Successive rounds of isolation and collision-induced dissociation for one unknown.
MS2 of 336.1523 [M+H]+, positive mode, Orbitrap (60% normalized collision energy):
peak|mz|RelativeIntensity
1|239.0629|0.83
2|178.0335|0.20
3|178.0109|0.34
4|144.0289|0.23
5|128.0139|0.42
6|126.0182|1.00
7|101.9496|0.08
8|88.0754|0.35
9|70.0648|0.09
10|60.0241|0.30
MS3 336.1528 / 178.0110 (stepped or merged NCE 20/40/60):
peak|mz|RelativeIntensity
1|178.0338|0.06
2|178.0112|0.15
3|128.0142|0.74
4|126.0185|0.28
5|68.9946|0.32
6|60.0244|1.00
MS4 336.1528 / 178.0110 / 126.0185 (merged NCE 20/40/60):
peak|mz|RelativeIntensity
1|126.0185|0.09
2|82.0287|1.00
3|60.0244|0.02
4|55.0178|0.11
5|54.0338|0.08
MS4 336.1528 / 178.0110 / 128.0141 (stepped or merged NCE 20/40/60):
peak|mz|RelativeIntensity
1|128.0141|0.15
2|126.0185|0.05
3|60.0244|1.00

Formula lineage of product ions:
C14H21F3N3O3+, minus C8H18N2O gives C6H3F3NO2+, minus CF2 gives C5H3FNO2+
- Provide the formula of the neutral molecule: C14H20F3N3O3
- Suggested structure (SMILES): Cc1noc(C(F)(F)F)c1C(=O)NCC(C)(C)N1CCOCC1
- Common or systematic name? 3-methyl-N-[2-methyl-2-(morpholin-4-yl)propyl]-5-(trifluoromethyl)-1,2-oxazole-4-carboxamide
